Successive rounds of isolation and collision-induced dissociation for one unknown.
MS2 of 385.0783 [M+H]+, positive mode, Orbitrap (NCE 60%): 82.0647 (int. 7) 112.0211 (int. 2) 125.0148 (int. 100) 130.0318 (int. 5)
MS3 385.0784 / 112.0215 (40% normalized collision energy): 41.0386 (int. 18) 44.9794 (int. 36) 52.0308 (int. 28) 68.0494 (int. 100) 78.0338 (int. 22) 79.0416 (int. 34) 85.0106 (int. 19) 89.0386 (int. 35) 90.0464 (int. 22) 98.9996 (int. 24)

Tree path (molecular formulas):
C17H19ClFN2O3S+, minus C12H13ClFNO3 gives C5H6NS+
Q: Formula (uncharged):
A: C17H18ClFN2O3S
Q: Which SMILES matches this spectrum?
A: O=S(=O)(Cc1cccc(Cl)c1)N1CCC(COc2ccc(F)cn2)C1
Q: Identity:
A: 2-({1-[(3-chlorophenyl)methanesulfonyl]pyrrolidin-3-yl}methoxy)-5-fluoropyridine
